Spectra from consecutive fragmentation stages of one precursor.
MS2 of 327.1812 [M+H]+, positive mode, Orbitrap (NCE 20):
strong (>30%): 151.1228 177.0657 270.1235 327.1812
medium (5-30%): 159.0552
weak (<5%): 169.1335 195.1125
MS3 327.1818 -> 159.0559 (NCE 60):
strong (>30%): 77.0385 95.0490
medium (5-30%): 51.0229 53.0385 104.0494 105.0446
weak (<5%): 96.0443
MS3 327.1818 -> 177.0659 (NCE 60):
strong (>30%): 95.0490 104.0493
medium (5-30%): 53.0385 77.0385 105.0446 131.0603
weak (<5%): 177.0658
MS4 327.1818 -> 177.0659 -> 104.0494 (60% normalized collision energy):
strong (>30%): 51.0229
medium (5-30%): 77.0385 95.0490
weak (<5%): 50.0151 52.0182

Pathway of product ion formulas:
C18H23N4O2+ -(C9H16N2O)-> C9H7N2O+
{"formula": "C18H22N4O2", "smiles": "Cc1cc(C(=O)N2CCCC(C(=O)NC3CC3)C2)c2[nH]ncc2c1", "name": "N-cyclopropyl-1-(5-methyl-2H-indazole-7-carbonyl)piperidine-3-carboxamide"}
